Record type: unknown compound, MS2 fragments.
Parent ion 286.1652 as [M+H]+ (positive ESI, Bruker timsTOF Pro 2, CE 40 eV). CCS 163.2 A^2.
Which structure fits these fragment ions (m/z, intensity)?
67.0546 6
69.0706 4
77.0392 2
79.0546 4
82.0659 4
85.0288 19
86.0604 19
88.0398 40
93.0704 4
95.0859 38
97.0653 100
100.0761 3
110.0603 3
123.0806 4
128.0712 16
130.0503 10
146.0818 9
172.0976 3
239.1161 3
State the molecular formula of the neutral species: C14H23NO5. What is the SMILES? CC1OC(C)C(C(=O)N2CCOC(CC(=O)O)C2)C1C.
